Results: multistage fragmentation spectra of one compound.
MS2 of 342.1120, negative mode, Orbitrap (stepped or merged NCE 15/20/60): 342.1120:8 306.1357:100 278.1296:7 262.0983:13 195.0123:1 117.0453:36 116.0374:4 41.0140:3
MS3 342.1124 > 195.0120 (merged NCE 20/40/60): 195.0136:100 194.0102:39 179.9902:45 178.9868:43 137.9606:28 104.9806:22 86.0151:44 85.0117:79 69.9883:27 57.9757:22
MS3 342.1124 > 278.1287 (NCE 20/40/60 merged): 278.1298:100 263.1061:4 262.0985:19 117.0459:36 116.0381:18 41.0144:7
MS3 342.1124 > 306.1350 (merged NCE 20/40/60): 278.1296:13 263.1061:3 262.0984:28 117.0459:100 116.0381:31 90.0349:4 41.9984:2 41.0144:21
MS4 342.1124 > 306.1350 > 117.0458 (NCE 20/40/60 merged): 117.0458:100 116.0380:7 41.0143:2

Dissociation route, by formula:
C17H17ClN5O- -(ClH)-> C17H16N5O-
Ionization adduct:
[M+Cl]-
Identify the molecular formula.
C17H17N5O
Enter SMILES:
CC(C)c1ccc(NC(=O)c2cccc(-n3cnnn3)c2)cc1
